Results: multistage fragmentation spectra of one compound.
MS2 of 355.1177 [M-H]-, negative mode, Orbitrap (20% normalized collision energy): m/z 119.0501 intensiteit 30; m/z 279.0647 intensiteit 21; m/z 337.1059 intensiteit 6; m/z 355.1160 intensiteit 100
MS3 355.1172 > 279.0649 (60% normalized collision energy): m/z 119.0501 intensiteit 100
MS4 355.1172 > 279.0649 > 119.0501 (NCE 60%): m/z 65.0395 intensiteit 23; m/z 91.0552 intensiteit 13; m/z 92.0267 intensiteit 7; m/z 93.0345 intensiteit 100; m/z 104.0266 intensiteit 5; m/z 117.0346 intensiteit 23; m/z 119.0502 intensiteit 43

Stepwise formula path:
C20H19O6- -(C3H8O2)-> C17H11O4- -(C9H4O3)-> C8H7O-
formula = C20H20O6
smiles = CC(C)(O)C1Oc2cc3c(cc2C1O)C(=O)CC(c1ccc(O)cc1)O3
